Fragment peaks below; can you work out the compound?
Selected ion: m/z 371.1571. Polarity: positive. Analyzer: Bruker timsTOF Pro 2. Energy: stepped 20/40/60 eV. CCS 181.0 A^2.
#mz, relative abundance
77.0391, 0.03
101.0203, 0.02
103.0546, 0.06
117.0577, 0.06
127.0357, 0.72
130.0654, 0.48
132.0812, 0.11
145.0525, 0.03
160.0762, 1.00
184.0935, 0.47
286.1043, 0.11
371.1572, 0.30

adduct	[M+H]+
neutral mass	370.1493
precursor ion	C21H21F2N2O2+
fragments	184.0935 C10H12F2N+; 160.0762 C10H10NO+; 132.0812 C9H10N+; 130.0654 C9H8N+; 127.0357 C7H5F2+
diagnostic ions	130.0654 = indolylmethyl (quinolinium); 77.0391 = phenyl
formula	C21H20F2N2O2
rdbe	12
groups	amide, methoxy, benzene ring, indole, aryl fluoride
smiles	COc1cccc2[nH]cc(CC(=O)N(Cc3ccc(F)cc3F)C3CC3)c12
name	N-cyclopropyl-N-[(2,4-difluorophenyl)methyl]-2-(4-methoxy-1H-indol-3-yl)acetamide
